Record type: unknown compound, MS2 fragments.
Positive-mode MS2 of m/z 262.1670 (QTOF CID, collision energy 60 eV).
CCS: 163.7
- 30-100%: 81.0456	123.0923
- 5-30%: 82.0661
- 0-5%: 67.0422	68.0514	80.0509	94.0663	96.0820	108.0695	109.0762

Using [M+H]+, the arithmetic 262.1670 - 1.0073 gives 261.1597 Da for M.
Mass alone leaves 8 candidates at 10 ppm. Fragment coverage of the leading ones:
C10H20FN5O2 -1.5 ppm, 100%
C13H19N5O +2.9 ppm, 100%
C11H24N3O2P -3.4 ppm, 100%
C10H23N5OS -10.0 ppm, 100%
Tie-break: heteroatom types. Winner C13H19N5O (+2.9 ppm, RDBE 7); runner-up C10H20FN5O2 needs more element kinds.
What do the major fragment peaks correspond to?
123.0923 C7H11N2+, loss of C6H9N3O
81.0456 C4H5N2+, loss of C9H15N3O
80.0509 C5H6N+, loss of C8H14N4O
68.0514 C4H6N+, loss of C9H14N4O
Q: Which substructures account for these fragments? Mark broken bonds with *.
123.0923 *Cc1c(C)nn(C)c1C
81.0456 *Cc1cc[nH]n1
The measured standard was N-methyl-N-[(1H-pyrazol-3-yl)methyl]-2-(1,3,5-trimethyl-1H-pyrazol-4-yl)acetamide (C13H19N5O), SMILES Cc1nn(C)c(C)c1CC(=O)N(C)Cc1cc[nH]n1.
